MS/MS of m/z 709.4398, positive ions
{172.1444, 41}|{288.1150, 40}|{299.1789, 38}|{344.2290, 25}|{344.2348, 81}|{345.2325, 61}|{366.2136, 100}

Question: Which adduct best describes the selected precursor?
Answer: [2M+Na]+
Question: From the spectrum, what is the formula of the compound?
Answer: C20H29N3O2
Question: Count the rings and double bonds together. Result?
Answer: 8
Question: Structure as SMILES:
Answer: CN(C)C(=O)NC1CCCN(C(=O)Cc2ccc3c(c2)CCCC3)C1
Question: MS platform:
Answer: Bruker timsTOF Pro 2
Question: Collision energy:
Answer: 20/40/60 eV combined
Question: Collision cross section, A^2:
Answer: 253.7
